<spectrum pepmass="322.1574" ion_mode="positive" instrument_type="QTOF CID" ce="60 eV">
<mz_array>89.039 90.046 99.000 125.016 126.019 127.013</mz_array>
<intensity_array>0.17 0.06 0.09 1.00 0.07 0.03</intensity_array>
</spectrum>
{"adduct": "[M+H]+", "formula": "C18H24ClNO2", "smiles": "C12CC(CN(CCCC(=O)O)Cc3ccccc3Cl)CC1C2"}
